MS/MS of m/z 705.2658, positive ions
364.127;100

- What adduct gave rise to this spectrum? [2M+Na]+
- Composition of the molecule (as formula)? C18H19N3O4
- What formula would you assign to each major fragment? 364.127 C18H19N3NaO4+
- Instrument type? Bruker timsTOF Pro 2
- CE: 40 eV
- CCS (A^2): 255.3
